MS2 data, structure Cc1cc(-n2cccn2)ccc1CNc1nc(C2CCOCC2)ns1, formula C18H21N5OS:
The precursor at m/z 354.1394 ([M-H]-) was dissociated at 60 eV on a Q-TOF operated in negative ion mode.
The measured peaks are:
[67.030/3 [C3H3N2-] 112.021/12 142.033/100 157.077/8 [C10H9N2-] 184.055/10 [C7H10N3OS-] 184.063/4 209.091/2]
Ion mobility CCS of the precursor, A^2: 195.0
